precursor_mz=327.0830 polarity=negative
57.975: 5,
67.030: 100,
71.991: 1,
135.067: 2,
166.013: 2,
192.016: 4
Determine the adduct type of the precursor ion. [M-H]-. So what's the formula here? C15H13FN6S. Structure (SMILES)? n12cc(-c3ccc(F)cc3)nc1sc(NCCn1ccnc1)n2. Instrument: Orbitrap ID-X. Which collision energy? 60% (normalized).
